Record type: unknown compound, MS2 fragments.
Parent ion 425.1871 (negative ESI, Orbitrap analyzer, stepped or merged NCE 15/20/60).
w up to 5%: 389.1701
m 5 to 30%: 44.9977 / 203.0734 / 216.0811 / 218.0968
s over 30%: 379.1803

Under [M+HCOO]-, neutral M equals 425.1871 - 44.9982 = 380.1889 Da.
Mass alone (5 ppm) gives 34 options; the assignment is C26H24N2O, error +0.1 ppm, RDBE 16.
Annotated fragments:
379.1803 C26H23N2O-, loss of formic acid from the adduct (CH2O2)
218.0968 C16H12N-, loss of C11H13NO3
216.0811 C16H10N-, loss of C11H15NO3
203.0734 C15H9N-, loss of C12H16NO3
ID: CCC(NC(=O)c1c(C)c(-c2ccccc2)nc2ccccc12)c1ccccc1  FORMULA: C26H24N2O
Molecule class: Quinolines and derivatives / Phenylquinolines
